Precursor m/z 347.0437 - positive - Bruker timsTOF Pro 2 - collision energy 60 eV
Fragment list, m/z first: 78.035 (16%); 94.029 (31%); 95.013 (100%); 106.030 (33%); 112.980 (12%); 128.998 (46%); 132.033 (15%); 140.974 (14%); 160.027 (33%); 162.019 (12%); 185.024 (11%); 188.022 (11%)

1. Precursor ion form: [M+H]+
2. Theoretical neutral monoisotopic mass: 346.0356
3. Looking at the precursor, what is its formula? C16H12ClN2O5+
4. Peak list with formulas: 160.027 C8H4N2O2+; 140.974 C6H2ClO2+; 132.033 C7H4N2O+; 128.998 C8HO2+; 106.030 C6H4NO+
5. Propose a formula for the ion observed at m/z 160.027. C8H4N2O2+
6. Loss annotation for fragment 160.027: C8H8ClO3
7. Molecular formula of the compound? C16H11ClN2O5
8. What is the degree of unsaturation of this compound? 12
9. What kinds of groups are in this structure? amide, benzene ring, furan, aryl chloride
10. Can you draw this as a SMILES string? O=C(Nc1cc2c(cc1Cl)OCCO2)c1cc(-c2ccco2)on1
11. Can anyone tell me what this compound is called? N-(7-chloro-2,3-dihydro-1,4-benzodioxin-6-yl)-5-(furan-2-yl)-1,2-oxazole-3-carboxamide
